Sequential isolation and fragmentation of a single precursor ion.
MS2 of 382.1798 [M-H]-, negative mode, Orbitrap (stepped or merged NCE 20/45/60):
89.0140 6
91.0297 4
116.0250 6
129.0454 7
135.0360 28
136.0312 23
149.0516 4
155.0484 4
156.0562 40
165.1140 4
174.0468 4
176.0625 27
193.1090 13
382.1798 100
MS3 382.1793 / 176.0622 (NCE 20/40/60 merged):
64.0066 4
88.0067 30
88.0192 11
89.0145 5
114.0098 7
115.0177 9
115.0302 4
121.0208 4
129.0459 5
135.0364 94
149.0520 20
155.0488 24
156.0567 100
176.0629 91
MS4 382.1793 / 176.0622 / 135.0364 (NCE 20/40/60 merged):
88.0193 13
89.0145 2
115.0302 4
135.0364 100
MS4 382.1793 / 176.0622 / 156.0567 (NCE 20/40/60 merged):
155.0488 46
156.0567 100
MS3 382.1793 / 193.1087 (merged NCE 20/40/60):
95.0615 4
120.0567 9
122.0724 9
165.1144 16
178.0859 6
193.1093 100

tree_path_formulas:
C19H21FN7O-, minus C10H14N4O gives C9H7FN3-, minus C2H3N gives C7H4FN2-
C19H21FN7O-, minus C10H14N4O gives C9H7FN3-, minus FH gives C9H6N3-
C19H21FN7O-, minus C10H8FN3 gives C9H13N4O-
Formula: C19H22FN7O
Smiles: Cc1nc(C(=O)N(C)C)nc(N2CCC(Nc3ncc(C#N)cc3F)C2)c1C
